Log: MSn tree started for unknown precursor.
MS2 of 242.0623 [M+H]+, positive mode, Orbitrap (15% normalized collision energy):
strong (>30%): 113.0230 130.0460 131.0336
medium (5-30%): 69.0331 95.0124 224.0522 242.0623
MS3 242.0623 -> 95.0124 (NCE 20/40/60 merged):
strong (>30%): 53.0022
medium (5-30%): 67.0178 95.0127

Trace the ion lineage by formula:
C11H10F2NO3+ -(C6H7F2NO)-> C5H3O2+
1. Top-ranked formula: C11H9F2NO3
2. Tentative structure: O=C(O)C1(C(=O)Nc2c(F)cccc2F)CC1
